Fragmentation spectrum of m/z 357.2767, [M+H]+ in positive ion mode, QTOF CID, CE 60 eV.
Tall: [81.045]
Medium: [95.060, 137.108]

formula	C20H32N6
fragments	137.108 C8H13N2+, 95.060 C5H7N2+, 81.045 C4H5N2+
smiles	CC(C)Cn1cc(CN(Cc2nccn2C)C2CC23CCNCC3)cn1
